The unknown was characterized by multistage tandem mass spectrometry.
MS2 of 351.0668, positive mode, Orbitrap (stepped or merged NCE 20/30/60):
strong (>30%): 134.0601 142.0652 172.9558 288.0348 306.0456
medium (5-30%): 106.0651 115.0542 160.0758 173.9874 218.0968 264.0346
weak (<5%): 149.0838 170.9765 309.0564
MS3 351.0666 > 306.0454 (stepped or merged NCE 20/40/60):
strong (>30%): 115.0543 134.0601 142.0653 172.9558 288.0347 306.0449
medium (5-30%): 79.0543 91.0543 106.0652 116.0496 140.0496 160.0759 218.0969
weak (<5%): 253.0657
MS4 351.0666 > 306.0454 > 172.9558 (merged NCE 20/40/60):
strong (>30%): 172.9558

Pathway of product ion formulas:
C17H17Cl2N2O2+ -(CH3NO)-> C16H14Cl2NO+
Selected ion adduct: [M+H]+
Give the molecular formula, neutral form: C17H16Cl2N2O2
Class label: Organic oxygen compounds > Organooxygen compounds > Carbonyl compounds
Identify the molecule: loviride
Inferred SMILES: CC(=O)c1ccc(C)cc1NC(C(N)=O)c1c(Cl)cccc1Cl
